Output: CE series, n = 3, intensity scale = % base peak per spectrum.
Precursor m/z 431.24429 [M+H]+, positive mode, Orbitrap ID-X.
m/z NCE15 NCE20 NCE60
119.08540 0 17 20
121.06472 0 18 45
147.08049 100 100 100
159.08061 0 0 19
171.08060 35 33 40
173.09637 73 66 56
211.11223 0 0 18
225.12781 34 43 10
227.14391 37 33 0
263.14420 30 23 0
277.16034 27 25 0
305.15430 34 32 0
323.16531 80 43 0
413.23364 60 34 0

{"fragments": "413.23364 C25H33O5+; 323.16531 C21H23O3+; 305.15430 C21H21O2+; 277.16034 C20H21O+; 263.14420 C19H19O+; 227.14391 C16H19O+; 225.12781 C16H17O+; 211.11223 C15H15O+", "formula": "C25H34O6", "smiles": "C1=CC2(C)C(=CC1=O)CCC1C2C(O)CC2(C)C1CC1OC(CCC)OC12C(=O)CO", "name": "budesonide"}
